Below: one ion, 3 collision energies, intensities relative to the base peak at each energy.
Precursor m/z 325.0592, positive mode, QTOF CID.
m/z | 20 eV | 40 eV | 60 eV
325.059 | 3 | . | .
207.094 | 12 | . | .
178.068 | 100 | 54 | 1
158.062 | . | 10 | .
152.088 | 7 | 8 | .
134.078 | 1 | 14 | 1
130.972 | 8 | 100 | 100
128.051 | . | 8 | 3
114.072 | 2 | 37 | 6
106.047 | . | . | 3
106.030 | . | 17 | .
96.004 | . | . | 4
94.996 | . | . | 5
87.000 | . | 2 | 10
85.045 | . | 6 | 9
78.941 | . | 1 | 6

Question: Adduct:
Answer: [M+H]+
Question: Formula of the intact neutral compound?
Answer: C12H15ClF2N2O2S
Question: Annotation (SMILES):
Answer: O=C(NCc1ccc(Cl)s1)N1CCC(F)(F)C(CO)C1
